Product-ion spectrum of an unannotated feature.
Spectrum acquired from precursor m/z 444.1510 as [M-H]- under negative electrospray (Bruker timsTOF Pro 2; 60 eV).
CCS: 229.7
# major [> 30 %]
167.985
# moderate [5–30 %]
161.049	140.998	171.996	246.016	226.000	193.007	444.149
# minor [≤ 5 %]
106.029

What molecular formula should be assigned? C20H26ClF2N3O4
Which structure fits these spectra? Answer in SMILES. CC(C(=O)Nc1ccc(OC(F)F)c(Cl)c1)N1CCC(C(=O)N2CCOCC2)CC1
